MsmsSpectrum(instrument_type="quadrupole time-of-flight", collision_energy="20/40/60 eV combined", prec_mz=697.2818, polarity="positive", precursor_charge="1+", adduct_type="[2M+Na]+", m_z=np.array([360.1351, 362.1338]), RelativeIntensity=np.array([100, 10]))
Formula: C16H23N3O3S. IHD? 7.
